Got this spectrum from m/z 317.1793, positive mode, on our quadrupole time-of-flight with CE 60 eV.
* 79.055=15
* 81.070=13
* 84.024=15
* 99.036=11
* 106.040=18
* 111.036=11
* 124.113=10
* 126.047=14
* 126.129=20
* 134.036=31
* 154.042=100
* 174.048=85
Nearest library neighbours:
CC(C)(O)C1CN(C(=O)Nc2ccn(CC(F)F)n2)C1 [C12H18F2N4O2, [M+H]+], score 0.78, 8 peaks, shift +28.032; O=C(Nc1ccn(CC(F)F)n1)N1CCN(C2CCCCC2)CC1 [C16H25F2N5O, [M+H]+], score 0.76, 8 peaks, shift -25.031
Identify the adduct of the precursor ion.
[M+H]+
Molecule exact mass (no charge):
316.1711
Possible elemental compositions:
C17H24N4S (-0.5 ppm), C14H22F2N4O2 (+3.0 ppm), C16H28O4S (+3.8 ppm), C11H26F2N4O2S (-7.7 ppm), C9H20F4N8 (-8.5 ppm); 22 CHNOPSFCl formulas within 10 ppm
Empirical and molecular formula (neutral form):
C14H22F2N4O2
Give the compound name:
N-[1-(2,2-difluoroethyl)-1H-pyrazol-3-yl]-5-hydroxy-3,3-dimethylazepane-1-carboxamide
Annotated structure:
CC1(C)CC(O)CCN(C(=O)Nc2ccn(CC(F)F)n2)C1
